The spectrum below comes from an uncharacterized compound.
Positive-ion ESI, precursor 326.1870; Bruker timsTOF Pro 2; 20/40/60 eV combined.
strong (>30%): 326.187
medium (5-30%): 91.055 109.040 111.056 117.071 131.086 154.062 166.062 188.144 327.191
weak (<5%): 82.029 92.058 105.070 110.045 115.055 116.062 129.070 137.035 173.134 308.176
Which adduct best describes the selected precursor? [M+H]+
Suggest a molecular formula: C19H23N3O2
Structure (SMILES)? COc1nccc(C(=O)N2CCCCC2CCc2ccccc2)n1
